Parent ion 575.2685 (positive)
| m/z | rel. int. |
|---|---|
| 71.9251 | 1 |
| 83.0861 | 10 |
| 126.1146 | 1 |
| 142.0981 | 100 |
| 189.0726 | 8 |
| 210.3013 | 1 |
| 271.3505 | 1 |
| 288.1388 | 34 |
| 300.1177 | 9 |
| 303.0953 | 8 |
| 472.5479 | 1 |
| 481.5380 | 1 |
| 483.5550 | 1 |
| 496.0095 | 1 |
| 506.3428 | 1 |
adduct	[2M+H]+
formula	C12H21N3O3S
fragments	142.0981 C6H12N3O+; 83.0861 C6H11+
name	7-[(3-methylcyclobutyl)methanesulfonyl]-octahydroimidazo[1,5-a]pyrazin-3-one
smiles	CC1CC(CS(=O)(=O)N2CCN3C(=O)NCC3C2)C1
instrument	Bruker timsTOF Pro 2
collision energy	60 eV
ccs	228.9
